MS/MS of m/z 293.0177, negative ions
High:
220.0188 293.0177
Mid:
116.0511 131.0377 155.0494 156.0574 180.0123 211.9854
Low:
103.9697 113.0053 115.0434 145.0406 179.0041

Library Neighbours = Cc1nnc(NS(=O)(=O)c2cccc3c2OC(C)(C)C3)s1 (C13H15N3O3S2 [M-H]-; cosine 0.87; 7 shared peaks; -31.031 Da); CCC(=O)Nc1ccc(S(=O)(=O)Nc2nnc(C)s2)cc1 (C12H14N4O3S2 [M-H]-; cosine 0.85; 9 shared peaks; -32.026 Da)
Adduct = [M-H]-
Formula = C11H10N4O2S2
Groups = nitrile, sulfonamide, benzene ring
Smiles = Cc1nnc(NS(=O)(=O)c2ccc(CC#N)cc2)s1
Name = 4-(cyanomethyl)-N-(5-methyl-1,3,4-thiadiazol-2-yl)benzene-1-sulfonamide
Instrument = Bruker timsTOF Pro 2
Collision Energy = 20/40/60 eV combined
Ccs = 166.1
